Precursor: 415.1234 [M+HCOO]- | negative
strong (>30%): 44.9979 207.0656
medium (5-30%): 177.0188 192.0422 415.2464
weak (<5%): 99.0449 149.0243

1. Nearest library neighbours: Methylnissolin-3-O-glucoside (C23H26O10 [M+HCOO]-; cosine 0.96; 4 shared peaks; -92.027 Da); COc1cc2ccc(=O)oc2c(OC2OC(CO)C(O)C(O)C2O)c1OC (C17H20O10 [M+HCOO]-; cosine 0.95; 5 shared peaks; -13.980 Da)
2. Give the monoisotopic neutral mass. 370.1264
3. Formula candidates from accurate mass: C14H22N6O2S2 (+1.7 ppm), C10H18F3N8O2P (+2.6 ppm), C17H22O9 (-3.2 ppm); 59 CHNOPSFCl formulas within 5 ppm
4. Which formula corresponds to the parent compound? C17H22O9
5. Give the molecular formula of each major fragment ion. 207.0656 C11H11O4-, 192.0422 C10H8O4-, 44.9979 CHO2-
6. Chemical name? sinapaldehyde glucoside
7. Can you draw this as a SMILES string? COc1cc(C=CC=O)cc(OC)c1OC1OC(CO)C(O)C(O)C1O
8. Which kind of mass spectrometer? Orbitrap ID-X
9. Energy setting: stepped or merged NCE 20/30/60
